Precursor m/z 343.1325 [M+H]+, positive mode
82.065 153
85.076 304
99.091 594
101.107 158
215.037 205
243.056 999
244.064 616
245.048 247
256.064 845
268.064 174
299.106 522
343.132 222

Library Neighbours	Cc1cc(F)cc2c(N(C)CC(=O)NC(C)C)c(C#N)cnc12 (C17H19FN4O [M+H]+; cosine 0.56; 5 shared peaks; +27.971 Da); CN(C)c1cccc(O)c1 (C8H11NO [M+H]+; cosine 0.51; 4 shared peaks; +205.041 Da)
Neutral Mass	342.1247
Formula	C18H19ClN4O
Fragments	299.106 C16H16ClN4+, 256.064 C14H11ClN3+, 244.064 C13H11ClN3+, 99.091 C5H11N2+, 85.076 C4H9N2+
Name	Clozapine N-oxide
Smiles	C[N+]1([O-])CCN(C2=Nc3cc(Cl)ccc3Nc3ccccc32)CC1
Instrument	Orbitrap ID-X
Collision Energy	NCE 20
